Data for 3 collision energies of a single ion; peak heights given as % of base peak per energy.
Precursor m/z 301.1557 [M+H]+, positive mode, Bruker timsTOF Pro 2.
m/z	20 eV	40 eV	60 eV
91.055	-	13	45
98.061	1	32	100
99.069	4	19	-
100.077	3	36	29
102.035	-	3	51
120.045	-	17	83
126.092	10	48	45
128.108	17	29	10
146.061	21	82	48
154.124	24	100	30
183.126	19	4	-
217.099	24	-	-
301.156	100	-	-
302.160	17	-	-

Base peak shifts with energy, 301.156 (C17H21N2O3+) first, then 98.061 (C5H8NO+) at the top of the ramp.
Question: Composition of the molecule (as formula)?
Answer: C17H20N2O3
Question: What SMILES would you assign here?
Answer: CC(Oc1ccccc1C#N)C(=O)N1CCOC2CCCC21
